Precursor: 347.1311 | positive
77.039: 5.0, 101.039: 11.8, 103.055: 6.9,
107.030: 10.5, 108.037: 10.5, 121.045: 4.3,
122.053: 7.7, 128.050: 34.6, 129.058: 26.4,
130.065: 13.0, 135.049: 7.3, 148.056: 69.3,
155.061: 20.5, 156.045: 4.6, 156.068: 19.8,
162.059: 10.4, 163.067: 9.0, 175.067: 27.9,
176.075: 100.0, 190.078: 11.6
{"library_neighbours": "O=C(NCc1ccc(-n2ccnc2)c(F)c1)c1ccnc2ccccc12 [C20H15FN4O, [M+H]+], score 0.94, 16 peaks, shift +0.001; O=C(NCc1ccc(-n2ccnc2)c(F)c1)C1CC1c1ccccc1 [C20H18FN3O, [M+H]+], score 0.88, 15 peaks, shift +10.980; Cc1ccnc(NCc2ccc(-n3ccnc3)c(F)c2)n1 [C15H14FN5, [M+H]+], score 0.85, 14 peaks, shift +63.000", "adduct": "[M+H]+", "neutral_mass": "346.1230", "formula": "C20H15FN4O", "fragments": "176.075 C10H9FN2+; 175.067 C10H8FN2+; 156.068 C10H8N2+; 130.065 C9H8N+; 128.050 C9H6N+", "name": "N-{[3-fluoro-4-(1H-imidazol-1-yl)phenyl]methyl}isoquinoline-4-carboxamide", "smiles": "O=C(NCc1ccc(-n2ccnc2)c(F)c1)c1cncc2ccccc12", "instrument": "Bruker timsTOF Pro 2", "collision_energy": "60 eV", "ccs": "193.6"}
